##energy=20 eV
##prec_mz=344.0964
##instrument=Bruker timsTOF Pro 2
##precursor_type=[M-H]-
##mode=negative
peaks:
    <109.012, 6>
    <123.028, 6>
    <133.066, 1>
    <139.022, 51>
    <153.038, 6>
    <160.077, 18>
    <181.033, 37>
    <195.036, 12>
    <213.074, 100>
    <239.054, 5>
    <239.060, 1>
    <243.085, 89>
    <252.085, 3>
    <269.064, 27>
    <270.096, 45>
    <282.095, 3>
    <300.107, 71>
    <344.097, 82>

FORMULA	C18H19NO4S
SMILES	Cc1ccc(CN(CC(=O)O)C(=O)c2cc3c(s2)CCOC3)cc1
NAME	2-{N-[(4-methylphenyl)methyl]-1-{4H,6H,7H-thieno[3,2-c]pyran-2-yl}formamido}acetic acid
